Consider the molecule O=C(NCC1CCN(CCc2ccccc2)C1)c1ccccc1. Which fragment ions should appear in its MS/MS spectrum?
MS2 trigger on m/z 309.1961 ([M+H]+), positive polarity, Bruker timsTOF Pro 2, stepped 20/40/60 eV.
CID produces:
large (above 30% of base peak): m/z 105.0339 [C7H5O+],105.0703 [C8H9+],309.1971 [C20H25N2O+]
medium (5-30%): m/z 77.0388 [C6H5+],79.0544 [C6H7+],103.0545 [C8H7+],188.1443 [C13H18N+]
small (below 5%): m/z 91.0546 [C7H7+],118.0657 [C8H8N+],125.0719 [C6H9N2O+],174.1283 [C12H16N+],186.1286 [C13H16N+],291.1862 [C20H23N2+]
Ion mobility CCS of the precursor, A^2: 174.1
